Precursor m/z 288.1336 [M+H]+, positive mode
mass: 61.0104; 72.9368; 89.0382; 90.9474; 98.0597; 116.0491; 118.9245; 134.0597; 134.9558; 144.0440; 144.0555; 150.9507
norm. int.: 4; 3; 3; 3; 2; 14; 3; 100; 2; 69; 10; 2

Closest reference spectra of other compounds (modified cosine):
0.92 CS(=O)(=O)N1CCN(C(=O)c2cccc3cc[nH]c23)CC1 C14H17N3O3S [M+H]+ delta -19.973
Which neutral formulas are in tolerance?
C12H21ClF3NO (-0.2 ppm), C11H21F3NO2P (+0.4 ppm), C9H18N7O2P (+1.3 ppm), C15H17N3O3 (-2.3 ppm); 12 CHNOPSFCl formulas within 5 ppm
What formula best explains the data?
C15H17N3O3
Which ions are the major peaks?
144.0440 C9H6NO+; 116.0491 C8H6N+
Structural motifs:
amide; alcohol; benzene ring; indole; piperidine
Annotated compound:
4-hydroxy-1-(1H-indole-7-carbonyl)piperidine-4-carboxamide
Output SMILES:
NC(=O)C1(O)CCN(C(=O)c2cccc3cc[nH]c23)CC1
MS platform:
Orbitrap ID-X
Collision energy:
60% (normalized)
